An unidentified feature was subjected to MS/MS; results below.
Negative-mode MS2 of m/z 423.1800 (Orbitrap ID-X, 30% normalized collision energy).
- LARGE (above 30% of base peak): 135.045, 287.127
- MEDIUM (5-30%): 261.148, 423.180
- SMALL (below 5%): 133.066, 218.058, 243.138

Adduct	[M-H]-
Formula	C25H28O6
Groups	ketone; phenol; benzene ring; prenyl
Name	Monotesone B
Smiles	CC(C)=CCc1c(O)c(CC=C(C)C)c2c(c1O)C(=O)CC(c1cc(O)cc(O)c1)O2
Reported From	Monotes engleri
